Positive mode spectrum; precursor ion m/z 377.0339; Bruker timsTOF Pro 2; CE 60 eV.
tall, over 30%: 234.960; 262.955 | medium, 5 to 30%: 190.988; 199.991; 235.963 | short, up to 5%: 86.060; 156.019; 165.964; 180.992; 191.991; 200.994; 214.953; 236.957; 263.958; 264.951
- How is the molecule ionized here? [M+H]+
- Monoisotopic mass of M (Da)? 376.0260
- What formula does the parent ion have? C15H13ClF3N2O2S+
- Assigned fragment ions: 262.955 C10H3ClF3OS+; 234.960 C9H3ClF3S+
- Annotation, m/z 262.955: C10H3ClF3OS+
- Neutral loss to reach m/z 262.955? C5H10N2O
- Top-ranked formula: C15H12ClF3N2O2S
- how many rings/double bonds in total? 9
- Groups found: amide, benzene ring, thiophene, trifluoromethyl, aryl chloride
- Structure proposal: O=C(c1sc2cc(C(F)(F)F)ccc2c1Cl)N1CC(C(=O)NC)C1
